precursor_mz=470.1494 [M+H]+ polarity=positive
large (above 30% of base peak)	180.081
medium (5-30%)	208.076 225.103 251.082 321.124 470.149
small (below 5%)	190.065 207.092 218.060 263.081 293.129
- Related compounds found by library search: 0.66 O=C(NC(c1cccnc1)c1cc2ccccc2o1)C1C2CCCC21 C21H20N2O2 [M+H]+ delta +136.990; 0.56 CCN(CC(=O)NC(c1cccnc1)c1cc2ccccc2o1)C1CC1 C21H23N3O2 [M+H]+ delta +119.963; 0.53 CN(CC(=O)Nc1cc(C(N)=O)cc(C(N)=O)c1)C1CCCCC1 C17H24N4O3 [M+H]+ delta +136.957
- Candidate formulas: C13H27Cl2F2N7O5 (+0.5 ppm), C22H20F5N3O3 (-0.8 ppm), C23H19N9OS (-2.6 ppm), C15H26F3NO12 (+3.0 ppm), C15H26ClFN7O5P (+3.3 ppm); 146 CHNOPSFCl formulas within 5 ppm
- Which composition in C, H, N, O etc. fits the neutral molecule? C22H20F5N3O3
- Major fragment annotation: 321.124 C19H17N2O3+; 251.082 C15H11N2O2+; 225.103 C14H13N2O+; 208.076 C14H10NO+; 180.081 C13H10N+
- What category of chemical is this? Benzazepines / Dibenzazepines
- Propose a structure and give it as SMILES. CC(C)(C(=O)NCC(F)(F)C(F)(F)F)C(=O)NC1C(=O)Nc2ccccc2-c2ccccc21
- Instrument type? Orbitrap ID-X
- Energy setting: NCE 20%
